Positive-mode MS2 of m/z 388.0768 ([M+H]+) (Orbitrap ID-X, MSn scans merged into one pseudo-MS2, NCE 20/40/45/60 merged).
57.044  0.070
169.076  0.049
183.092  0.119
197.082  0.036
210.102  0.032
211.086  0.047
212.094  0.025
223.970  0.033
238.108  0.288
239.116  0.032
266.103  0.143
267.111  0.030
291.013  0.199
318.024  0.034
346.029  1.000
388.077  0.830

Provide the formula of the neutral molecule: C17H18BrN5O. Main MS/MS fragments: 346.029 C14H13BrN5O+, 266.103 C14H12N5O+, 238.108 C13H12N5+. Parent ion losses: C3H6 (propene) to 346.029. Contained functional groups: benzene ring; imidazole; aryl bromide. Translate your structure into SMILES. Cc1nc(-c2cn3c(n2)-c2ccc(Br)cc2OCC3)n(C(C)C)n1.
